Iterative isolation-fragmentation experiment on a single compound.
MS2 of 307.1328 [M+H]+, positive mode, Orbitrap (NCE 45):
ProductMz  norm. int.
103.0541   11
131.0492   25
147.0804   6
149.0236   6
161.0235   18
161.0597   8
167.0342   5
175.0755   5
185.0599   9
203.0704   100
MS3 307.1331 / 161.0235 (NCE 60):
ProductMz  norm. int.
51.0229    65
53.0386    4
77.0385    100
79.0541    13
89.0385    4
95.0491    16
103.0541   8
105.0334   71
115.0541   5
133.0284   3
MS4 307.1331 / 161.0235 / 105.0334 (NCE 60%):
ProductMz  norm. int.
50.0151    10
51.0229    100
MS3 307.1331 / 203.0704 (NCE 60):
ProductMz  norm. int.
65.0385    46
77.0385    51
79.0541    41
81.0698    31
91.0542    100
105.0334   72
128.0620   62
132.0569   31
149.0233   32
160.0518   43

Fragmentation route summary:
C20H19O3+, minus C11H14 gives C9H5O3+, minus C2O2 gives C7H5O+
C20H19O3+, minus C8H8 gives C12H11O3+
Q: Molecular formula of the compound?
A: C20H18O3
Q: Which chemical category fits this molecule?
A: Chalcones and dihydrochalcones
Q: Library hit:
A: lonchocarpin
Q: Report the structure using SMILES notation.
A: CC1(C)C=Cc2c(ccc(C(=O)C=Cc3ccccc3)c2O)O1
